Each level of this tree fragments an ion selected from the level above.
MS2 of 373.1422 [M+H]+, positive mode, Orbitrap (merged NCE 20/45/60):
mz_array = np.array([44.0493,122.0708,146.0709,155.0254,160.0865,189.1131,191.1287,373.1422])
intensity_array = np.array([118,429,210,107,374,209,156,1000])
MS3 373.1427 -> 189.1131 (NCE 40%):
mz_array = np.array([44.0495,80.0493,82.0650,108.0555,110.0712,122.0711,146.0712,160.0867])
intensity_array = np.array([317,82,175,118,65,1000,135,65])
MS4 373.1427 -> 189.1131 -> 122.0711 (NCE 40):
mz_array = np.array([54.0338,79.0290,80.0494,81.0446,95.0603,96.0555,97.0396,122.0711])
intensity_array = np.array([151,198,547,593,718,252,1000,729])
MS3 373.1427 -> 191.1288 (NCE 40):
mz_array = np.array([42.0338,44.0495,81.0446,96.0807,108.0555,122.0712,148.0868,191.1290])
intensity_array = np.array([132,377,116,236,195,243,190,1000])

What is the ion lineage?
C19H22ClN4O2+ -(C9H9ClO2)-> C10H13N4+ -(C4H5N)-> C6H8N3+
C19H22ClN4O2+ -(C9H7ClO2)-> C10H15N4+
Formula	C19H21ClN4O2
Smiles	C1C2CN(c3ncccn3)CC2CN1C(=O)COc1ccc(Cl)c(C)c1
